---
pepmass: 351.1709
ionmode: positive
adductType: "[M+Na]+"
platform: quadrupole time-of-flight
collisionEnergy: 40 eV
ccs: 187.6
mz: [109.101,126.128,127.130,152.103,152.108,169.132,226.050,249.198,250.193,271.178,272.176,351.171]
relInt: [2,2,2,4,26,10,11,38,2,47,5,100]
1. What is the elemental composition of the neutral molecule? C16H28N2O3S
2. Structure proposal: C1(S(C)(=O)=O)CCCC(NC(=O)N2CC3CCCCC3C2)C1
